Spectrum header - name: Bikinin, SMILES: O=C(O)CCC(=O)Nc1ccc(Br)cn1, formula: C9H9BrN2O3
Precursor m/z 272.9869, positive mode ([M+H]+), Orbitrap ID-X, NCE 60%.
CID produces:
strong (> 30 %) at m/z 172.9710,173.9550,208.9711.
medium (5–30 %) at m/z 55.0178,73.0283,94.0525,101.0232,155.9444,184.9710,226.9817.
weak (≤ 5 %) at m/z 45.0335,67.0416.
